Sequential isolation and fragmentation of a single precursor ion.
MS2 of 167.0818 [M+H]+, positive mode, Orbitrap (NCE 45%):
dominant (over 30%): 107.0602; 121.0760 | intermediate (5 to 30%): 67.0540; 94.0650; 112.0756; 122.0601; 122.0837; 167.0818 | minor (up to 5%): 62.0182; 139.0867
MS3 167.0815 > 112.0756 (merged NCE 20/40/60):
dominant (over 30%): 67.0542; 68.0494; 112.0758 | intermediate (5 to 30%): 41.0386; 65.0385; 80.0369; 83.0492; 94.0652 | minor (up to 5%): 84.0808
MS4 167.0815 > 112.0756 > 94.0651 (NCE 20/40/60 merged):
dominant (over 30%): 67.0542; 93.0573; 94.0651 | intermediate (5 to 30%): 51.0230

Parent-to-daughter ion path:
C8H11N2O2+ -(C2HNO)-> C6H10NO+ -(H2O)-> C6H8N+
{"formula": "C8H10N2O2", "name": "2-methyl-2-(pyrimidin-5-yl)propanoic acid", "smiles": "CC(C)(C(=O)O)c1cncnc1"}
